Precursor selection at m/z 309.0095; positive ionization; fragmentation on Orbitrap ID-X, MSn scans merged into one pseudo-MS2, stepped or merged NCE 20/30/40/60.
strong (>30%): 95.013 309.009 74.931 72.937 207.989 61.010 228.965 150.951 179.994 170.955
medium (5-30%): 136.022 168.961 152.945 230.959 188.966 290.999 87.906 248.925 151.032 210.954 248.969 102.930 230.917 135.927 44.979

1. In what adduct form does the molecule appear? [M+H]+
2. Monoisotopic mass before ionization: 308.0022
3. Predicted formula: C13H9ClN2O3S
4. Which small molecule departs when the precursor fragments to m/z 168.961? C7H8O3
5. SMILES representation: COc1cc2sc(NC(=O)c3ccco3)nc2cc1Cl
